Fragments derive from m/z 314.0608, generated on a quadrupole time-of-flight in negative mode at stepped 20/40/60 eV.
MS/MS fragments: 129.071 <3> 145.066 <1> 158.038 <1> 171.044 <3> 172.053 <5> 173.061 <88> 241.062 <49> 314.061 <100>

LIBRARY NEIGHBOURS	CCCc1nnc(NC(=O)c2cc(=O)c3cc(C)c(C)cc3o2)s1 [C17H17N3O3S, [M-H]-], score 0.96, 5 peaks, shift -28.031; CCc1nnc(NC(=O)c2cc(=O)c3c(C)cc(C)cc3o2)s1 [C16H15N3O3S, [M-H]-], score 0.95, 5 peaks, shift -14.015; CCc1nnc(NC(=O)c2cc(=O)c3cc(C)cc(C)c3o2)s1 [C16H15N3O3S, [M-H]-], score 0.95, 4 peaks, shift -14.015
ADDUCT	[M-H]-
NEUTRAL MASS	315.0678
FORMULA	C15H13N3O3S
RDBE	11
SMILES	Cc1cc(C)c2c(=O)cc(C(=O)Nc3nnc(C)s3)oc2c1
